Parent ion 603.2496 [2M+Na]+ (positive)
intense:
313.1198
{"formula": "C12H22N2O4S", "rdbe": "3", "instrument": "Bruker timsTOF Pro 2", "collision_energy": "stepped 20/40/60 eV", "ccs": "230.5"}
